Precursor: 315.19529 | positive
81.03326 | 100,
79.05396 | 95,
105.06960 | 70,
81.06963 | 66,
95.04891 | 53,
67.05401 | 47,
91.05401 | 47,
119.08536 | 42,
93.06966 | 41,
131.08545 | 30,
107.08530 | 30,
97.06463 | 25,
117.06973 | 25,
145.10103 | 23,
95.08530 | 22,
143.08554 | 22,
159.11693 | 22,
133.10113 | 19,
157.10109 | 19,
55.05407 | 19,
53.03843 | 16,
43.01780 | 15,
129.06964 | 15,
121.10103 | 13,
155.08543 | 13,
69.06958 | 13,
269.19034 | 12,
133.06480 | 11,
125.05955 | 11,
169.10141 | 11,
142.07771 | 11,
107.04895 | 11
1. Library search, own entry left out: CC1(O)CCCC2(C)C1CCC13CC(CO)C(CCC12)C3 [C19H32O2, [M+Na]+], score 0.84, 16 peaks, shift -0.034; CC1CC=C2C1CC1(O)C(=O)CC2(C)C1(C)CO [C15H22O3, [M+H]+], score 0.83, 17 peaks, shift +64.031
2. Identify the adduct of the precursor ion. [M+H-H2O]+
3. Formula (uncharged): C20H28O4
4. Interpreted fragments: 105.06960 C8H9+; 95.04891 C6H7O+; 81.06963 C6H9+; 81.03326 C5H5O+; 79.05396 C6H7+
5. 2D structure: CC1CC(O)C2(C)C(C(=O)O)=CCCC2C1(C)CCc1ccoc1
6. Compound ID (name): 5-[2-(FURAN-3-YL)ETHYL]-8-HYDROXY-5,6,8A-TRIMETHYL-3,4,4A,6,7,8-HEXAHYDRONAPHTHALENE-1-CARBOXYLIC ACID
7. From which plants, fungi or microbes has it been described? Duranta erecta, Dodonaea viscosa
8. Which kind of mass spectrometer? Orbitrap ID-X
9. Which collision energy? 60% (normalized)
